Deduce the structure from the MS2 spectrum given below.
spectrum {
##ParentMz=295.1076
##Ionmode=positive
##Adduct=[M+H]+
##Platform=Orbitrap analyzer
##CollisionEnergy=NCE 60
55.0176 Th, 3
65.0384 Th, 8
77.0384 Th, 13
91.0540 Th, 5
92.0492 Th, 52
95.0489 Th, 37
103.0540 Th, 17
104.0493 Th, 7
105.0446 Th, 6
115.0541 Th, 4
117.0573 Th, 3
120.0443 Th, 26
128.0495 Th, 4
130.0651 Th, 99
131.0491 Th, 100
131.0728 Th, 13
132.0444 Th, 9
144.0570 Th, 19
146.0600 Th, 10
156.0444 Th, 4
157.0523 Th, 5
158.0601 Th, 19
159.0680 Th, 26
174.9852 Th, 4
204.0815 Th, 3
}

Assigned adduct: [M+H]+. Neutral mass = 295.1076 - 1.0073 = 294.1003 Da.
20 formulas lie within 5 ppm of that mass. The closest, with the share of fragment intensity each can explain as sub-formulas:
C17H14N2O3 -0.4 ppm, 99%
C12H15ClN6O +2.5 ppm, 99%
C10H14N8OS -2.7 ppm, 99%
C11H15N6O2P +3.1 ppm, 99%
Result: C17H14N2O3 (-0.4 ppm, RDBE 12). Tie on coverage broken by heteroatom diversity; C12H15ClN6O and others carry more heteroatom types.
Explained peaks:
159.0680 C10H9NO+, loss of C7H6NO2
158.0601 C10H8NO+, loss of C7H7NO2
144.0570 C10H8O+, loss of C7H7N2O2
131.0491 C9H7O+, loss of C8H8N2O2
130.0651 C9H8N+, loss of C8H7NO3
120.0443 C7H6NO+, loss of C10H9NO2
103.0540 C8H7+, loss of C9H8N2O3
95.0489 C6H7O+, loss of C11H8N2O2
92.0492 C6H6N+, loss of C11H9NO3
Substructure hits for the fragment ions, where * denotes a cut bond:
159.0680 *C1CC1(*)C(=O)Nc1ccccc1
120.0443 *C(=O)Nc1ccccc1
95.0489 *Oc1ccccc1*
92.0492 *Nc1ccccc1
Thus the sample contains PHCCC (C17H14N2O3), drawn as c1ccc2c(c1)C(=NO)C1CC1(C(=O)Nc1ccccc1)O2.
Class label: Organoheterocyclic compounds > Benzopyrans > 1-benzopyrans
